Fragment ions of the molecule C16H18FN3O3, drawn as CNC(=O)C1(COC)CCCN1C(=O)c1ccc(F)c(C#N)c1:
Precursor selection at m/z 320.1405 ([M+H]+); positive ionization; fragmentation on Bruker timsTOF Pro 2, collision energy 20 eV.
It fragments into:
| m/z | RA |
| :--- | :--- |
| 289.1086 | 7 |
| 288.1149 | 21 |
| 261.1038 | 100 |
| 148.0194 | 10 |
| 114.0915 | 5 |
